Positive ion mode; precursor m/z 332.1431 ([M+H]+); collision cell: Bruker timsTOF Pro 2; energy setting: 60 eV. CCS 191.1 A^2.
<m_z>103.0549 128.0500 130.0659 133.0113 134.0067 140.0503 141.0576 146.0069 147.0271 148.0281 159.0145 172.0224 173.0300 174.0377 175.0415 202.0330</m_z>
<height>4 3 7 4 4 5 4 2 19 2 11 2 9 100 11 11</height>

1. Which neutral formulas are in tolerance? C17H21N3O2S (+1.1 ppm), C14H23Cl2N5 (+8.4 ppm), C9H22FN5O5S (+9.8 ppm); 53 CHNOPSFCl formulas within 10 ppm
2. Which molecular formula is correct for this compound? C17H21N3O2S
3. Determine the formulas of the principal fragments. 202.0330 C11H8NOS+; 174.0377 C10H8NS+; 173.0300 C10H7NS+; 159.0145 C9H5NS+; 141.0576 C10H7N+; 140.0503 C10H6N+; 130.0659 C9H8N+; 128.0500 C9H6N+
4. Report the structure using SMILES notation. Cc1csc(-c2ccc(C(=O)N3CCN(CCO)CC3)cc2)n1
